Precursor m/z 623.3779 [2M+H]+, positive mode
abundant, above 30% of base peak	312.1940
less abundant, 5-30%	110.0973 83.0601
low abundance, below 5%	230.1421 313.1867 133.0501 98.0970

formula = C16H21N7
fragments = 312.1940 C16H22N7+; 110.0973 C7H12N+; 83.0601 C4H7N2+
groups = tertiary amine, nitrile, piperidine, imidazole
smiles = CN1CCCC(CNc2nccnc2C#N)C1c1cncn1C
instrument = Bruker timsTOF Pro 2
collision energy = 20/40/60 eV combined
ccs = 249.9
